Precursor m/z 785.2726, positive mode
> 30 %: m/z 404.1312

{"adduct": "[2M+Na]+", "neutral_mass": "381.1413", "formula": "C17H18F3N5O2", "instrument": "Bruker timsTOF Pro 2", "collision_energy": "60 eV", "ccs": "264.0"}
